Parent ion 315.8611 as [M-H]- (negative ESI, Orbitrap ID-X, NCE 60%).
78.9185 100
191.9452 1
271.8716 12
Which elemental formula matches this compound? C9H5Br2NO2. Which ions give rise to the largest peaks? 271.8716 C8H4Br2N-; 78.9185 Br-. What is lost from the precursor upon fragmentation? CO2 (carbon dioxide) to 271.8716. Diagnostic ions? 78.9185 = bromide. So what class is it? Indoles and derivatives. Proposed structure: O=C(O)c1c[nH]c2cc(Br)c(Br)cc12.
